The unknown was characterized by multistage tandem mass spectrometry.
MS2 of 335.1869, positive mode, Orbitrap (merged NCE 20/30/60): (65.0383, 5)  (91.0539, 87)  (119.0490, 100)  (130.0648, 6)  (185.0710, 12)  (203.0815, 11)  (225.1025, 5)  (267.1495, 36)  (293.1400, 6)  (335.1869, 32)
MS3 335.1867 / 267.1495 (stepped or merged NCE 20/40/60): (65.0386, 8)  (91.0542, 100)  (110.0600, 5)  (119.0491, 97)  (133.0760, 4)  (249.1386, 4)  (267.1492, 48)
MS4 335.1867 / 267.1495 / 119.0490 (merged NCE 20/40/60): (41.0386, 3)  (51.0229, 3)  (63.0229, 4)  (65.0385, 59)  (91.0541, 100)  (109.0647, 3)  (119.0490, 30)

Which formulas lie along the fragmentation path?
C20H23N4O+, minus C3H4N2 gives C17H19N2O+, minus C9H12N2 gives C8H7O+
Which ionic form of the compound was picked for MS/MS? [M+H]+
Which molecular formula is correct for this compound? C20H22N4O
Deduced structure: CC(C)N(Cc1ccccn1)C(=O)c1cccc(Cn2ccnc2)c1
